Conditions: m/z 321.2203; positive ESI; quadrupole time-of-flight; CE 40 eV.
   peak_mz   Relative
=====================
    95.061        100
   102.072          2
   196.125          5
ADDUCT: [M+H]+
NEUTRAL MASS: 320.2125
CANDIDATE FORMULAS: C18H28F4 (+1.0 ppm), C16H25FN6 (+1.7 ppm), C17H33ClO3 (+3.8 ppm), C15H30ClFN4 (-4.0 ppm); 13 CHNOPSFCl formulas within 10 ppm
FORMULA: C16H25FN6
GROUPS: tertiary amine, pyrrolidine, pyrazole
SMILES: CN(CCn1cccn1)CC1CC(F)CN1Cc1ccnn1C
